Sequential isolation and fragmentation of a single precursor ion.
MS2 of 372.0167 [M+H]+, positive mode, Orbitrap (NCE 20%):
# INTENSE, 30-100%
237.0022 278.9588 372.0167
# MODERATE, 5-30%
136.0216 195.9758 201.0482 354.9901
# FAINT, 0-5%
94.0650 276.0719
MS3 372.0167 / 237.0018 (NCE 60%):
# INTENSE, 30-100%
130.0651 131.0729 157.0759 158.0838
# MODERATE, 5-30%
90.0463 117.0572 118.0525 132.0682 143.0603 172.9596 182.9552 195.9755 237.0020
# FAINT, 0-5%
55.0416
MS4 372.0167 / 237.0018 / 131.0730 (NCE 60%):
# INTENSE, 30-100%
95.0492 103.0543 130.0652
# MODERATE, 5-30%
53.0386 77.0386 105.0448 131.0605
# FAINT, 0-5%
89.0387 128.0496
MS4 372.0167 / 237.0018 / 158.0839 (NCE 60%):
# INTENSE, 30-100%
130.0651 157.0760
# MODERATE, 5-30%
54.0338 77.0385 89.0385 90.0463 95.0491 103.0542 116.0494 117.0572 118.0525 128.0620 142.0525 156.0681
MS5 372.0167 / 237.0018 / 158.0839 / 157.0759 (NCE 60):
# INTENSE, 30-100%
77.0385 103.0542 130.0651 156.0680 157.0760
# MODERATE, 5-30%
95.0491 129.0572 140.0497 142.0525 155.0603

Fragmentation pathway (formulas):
C17H15BrN3S+, minus C7H5NS gives C10H10BrN2+, minus Br gives C10H10N2+, minus H gives C10H9N2+
Give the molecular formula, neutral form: C17H14BrN3S
Structure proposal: Cc1c(C(=S)Nc2ccccc2)cnn1-c1ccc(Br)cc1
